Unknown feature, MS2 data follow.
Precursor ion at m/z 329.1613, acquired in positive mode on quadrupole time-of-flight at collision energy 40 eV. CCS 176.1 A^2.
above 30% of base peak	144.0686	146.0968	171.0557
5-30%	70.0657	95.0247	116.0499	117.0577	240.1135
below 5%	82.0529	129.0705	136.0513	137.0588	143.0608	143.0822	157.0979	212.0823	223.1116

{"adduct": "[M+H]+", "formula": "C17H20N4O3", "smiles": "CON(C)C(=O)C1CCCN1C(=O)c1cncn1-c1ccccc1"}
